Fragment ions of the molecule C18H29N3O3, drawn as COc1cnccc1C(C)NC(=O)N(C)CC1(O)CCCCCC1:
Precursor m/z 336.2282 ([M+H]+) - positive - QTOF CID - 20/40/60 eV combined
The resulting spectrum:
large [> 30 %]: [140.1442 [C9H18N+] 179.0825 [C9H11N2O2+] 318.2185 [C18H28N3O2+] 336.2291 [C18H30N3O3+]]
medium [5–30 %]: [95.0372 [C5H5NO+] 108.0450 [C6H6NO+] 109.1018 [C8H13+] 110.0607 [C6H8NO+] 121.0409 136.0743 158.1547 [C9H20NO+] 164.0588 [C8H8N2O2+]]
small [≤ 5 %]: [106.0658 [C7H8N+] 109.0526 [C6H7NO+] 147.0561 [C8H7N2O+] 151.0873 [C8H11N2O+] 153.1032 [C8H13N2O+] 166.1231 [C10H16NO+] 183.1504 [C10H19N2O+]]
CCS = 189.2
